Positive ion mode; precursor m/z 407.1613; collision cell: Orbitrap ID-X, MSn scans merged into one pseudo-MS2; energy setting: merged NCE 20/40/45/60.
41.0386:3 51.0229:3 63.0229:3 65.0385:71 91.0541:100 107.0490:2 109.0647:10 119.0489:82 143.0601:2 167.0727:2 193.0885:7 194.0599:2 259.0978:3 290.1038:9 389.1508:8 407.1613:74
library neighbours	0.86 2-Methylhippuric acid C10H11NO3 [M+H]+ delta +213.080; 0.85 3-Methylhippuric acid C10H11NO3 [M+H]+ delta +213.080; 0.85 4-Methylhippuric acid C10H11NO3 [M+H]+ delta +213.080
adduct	[M+H]+
neutral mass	406.1542
candidate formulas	C24H18N6O (-0.5 ppm), C18H25F3N2O3S (+0.6 ppm), C21H19FN6O2 (-3.3 ppm), C23H31ClS2 (-3.8 ppm); 81 CHNOPSFCl formulas within 5 ppm
formula	C24H18N6O
fragments	389.1508 C24H17N6+; 193.0885 C14H11N+; 119.0489 C8H7O+; 91.0541 C7H7+; 63.0229 C5H3+
smiles	Cc1ccccc1C(=O)Nc1ccc(-c2ccc3nnc(-c4ccccn4)n3n2)cc1
